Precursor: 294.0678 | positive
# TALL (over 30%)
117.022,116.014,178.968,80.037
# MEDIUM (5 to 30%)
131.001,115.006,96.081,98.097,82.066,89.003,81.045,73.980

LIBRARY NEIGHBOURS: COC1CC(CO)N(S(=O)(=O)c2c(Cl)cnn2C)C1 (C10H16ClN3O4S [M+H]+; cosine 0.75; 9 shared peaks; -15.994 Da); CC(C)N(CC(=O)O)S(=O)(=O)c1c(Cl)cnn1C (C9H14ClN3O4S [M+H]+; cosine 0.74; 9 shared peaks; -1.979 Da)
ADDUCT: [M+H]+
FORMULA: C10H16ClN3O3S
FRAGMENTS: 178.968 C4H4ClN2O2S+, 117.022 C4H6ClN2+, 80.037 C4H4N2+
RDBE: 4
SMILES: Cn1ncc(Cl)c1S(=O)(=O)N1CC(O)C(C)(C)C1
INSTRUMENT: Bruker timsTOF Pro 2
COLLISION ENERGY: 40 eV
CCS: 162.2
